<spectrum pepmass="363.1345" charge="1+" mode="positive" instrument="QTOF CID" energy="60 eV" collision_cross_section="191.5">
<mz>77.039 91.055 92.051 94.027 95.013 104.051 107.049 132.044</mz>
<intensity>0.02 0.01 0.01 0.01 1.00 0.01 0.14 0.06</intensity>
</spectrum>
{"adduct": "[M+H]+", "neutral_mass": "362.1267", "candidate_formulas": "C21H18N2O4 (+1.6 ppm), C16H18F4N2O3 (+5.2 ppm), C17H24ClFO5 (-6.6 ppm), C13H20ClF5N4 (-6.7 ppm), C16H24F2N2OS2 (-7.1 ppm); 109 CHNOPSFCl formulas within 10 ppm", "formula": "C21H18N2O4", "fragments": "132.044 C8H6NO+; 107.049 C7H7O+; 95.013 C5H3O2+", "smiles": "c1ccc2c(c1)CC(C(=O)NCc1ccc(NC(=O)c3ccco3)cc1)O2"}
